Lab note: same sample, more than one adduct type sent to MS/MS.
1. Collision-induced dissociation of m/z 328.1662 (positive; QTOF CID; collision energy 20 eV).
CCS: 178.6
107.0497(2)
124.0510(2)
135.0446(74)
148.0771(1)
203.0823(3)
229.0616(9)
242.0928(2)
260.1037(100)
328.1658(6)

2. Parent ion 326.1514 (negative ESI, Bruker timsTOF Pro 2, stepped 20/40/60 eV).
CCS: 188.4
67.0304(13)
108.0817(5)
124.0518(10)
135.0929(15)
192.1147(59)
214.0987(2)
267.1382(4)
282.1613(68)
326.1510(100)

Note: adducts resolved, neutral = 327.1589 from 328.1662 as [M+H]+, 327.1587 from 326.1514 as [M-H]-.
Q: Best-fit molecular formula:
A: C18H21N3O3
Q: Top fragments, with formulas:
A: from the [M-H]- precursor, 282.1613 C17H20N3O-; 192.1147 C10H14N3O-; 135.0929 C8H11N2-; 124.0518 C5H6N3O-; 67.0304 C3H3N2-
Q: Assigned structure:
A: CN(Cc1ccc(C(=O)O)cc1)C(=O)c1ccnn1C1CCCC1
